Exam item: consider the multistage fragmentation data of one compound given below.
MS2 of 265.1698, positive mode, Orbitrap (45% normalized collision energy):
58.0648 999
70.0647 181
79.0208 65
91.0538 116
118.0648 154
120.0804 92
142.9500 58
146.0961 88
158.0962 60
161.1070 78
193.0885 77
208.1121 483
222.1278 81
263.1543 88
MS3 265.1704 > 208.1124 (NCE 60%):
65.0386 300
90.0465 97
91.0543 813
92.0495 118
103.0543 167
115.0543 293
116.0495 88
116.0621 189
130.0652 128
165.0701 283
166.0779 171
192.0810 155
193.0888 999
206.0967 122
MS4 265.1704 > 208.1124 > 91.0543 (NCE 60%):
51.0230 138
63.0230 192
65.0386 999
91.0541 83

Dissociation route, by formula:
C18H21N2+ -(C3H7N)-> C15H14N+ -(C8H7N)-> C7H7+
- Adduct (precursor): [M+H]+
- Which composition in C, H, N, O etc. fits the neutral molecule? C18H20N2
- So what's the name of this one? mianserin
- Assigned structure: CN1CCN2c3ccccc3Cc3ccccc3C2C1
